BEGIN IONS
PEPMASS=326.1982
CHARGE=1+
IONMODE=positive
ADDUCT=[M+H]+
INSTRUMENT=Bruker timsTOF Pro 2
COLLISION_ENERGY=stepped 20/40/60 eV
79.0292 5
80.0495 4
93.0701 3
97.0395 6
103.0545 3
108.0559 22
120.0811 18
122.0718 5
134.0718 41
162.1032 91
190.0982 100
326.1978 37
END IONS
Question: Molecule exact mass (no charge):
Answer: 325.1903
Question: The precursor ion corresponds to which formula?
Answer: C18H24N5O+
Question: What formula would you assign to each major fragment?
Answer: 190.0982 C10H12N3O+; 162.1032 C9H12N3+; 134.0718 C7H8N3+; 120.0811 C8H10N+; 108.0559 C5H6N3+
Question: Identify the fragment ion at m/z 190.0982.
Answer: C10H12N3O+
Question: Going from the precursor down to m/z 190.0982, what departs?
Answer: C8H12N2
Question: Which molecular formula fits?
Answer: C18H23N5O
Question: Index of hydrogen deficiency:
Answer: 10
Question: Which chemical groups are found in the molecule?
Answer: amide; aniline nitrogen; piperidine; pyrrolidine; pyrimidine
Question: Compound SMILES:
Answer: O=C(C1CCCN(c2ncccn2)C1)N1CCCC1c1ccc[nH]1
